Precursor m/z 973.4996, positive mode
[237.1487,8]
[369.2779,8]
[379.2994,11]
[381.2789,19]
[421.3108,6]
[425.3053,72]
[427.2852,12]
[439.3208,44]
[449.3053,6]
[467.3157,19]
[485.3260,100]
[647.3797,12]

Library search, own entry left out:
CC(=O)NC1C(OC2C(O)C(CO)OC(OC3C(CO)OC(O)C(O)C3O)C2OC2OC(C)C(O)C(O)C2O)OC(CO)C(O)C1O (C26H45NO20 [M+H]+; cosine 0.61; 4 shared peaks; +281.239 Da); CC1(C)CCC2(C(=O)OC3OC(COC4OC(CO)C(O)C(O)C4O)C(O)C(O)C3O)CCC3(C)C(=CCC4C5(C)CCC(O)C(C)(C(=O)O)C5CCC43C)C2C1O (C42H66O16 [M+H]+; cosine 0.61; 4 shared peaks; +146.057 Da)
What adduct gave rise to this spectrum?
[M+H]+
From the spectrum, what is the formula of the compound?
C48H76O20
Formula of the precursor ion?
C48H77O20+
Key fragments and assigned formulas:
485.3260 C30H45O5+, 467.3157 C30H43O4+, 439.3208 C29H43O3+
Compound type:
Lipids and lipid-like molecules > Steroids and steroid derivatives
Where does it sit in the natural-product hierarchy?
Terpenoids / Triterpenoids / Lupane triterpenoids
What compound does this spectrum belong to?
Isochiisanoside
Candidate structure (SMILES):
C=C(C)C1CCC2(C(=O)OC3OC(COC4OC(CO)C(OC5OC(C)C(O)C(O)C5O)C(O)C4O)C(O)C(O)C3O)CCC3(C)C(CC(O)C4C5(C)C(CC(=O)O)OC(C)(C)C5CCC43C)C12
Instrument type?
Orbitrap ID-X
Collision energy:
NCE 20
